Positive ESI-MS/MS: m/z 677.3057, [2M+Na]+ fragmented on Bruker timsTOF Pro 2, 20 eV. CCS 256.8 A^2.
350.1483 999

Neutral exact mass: 327.1583. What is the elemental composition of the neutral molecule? C18H21N3O3. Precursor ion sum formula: C36H42N6NaO6+. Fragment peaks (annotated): 350.1483 C18H21N3NaO3+.
